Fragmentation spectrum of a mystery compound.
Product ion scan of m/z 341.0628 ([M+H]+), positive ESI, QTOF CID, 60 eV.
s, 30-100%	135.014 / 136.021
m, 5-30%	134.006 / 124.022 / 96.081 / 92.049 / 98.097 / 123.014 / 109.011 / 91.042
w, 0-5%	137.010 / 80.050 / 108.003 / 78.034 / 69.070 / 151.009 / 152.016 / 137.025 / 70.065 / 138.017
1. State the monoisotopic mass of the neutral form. 340.0551
2. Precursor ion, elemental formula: C14H17N2O4S2+
3. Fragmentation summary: 135.014 C7H5NS+; 134.006 C7H4NS+; 124.022 C6H6NS+; 123.014 C6H5NS+; 98.097 C6H12N+; 96.081 C6H10N+; 92.049 C6H6N+; 91.042 C6H5N+
4. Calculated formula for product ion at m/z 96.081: C6H10N+
5. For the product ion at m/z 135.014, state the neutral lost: C7H12NO4S
6. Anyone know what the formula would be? C14H16N2O4S2
7. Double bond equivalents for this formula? 8
8. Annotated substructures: carboxylic acid; sulfonamide; pyridine; piperidine; thiophene
9. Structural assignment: CC1CCCN(S(=O)(=O)c2cnc3ccsc3c2)C1C(=O)O
10. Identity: 3-methyl-1-{thieno[3,2-b]pyridine-6-sulfonyl}piperidine-2-carboxylic acid
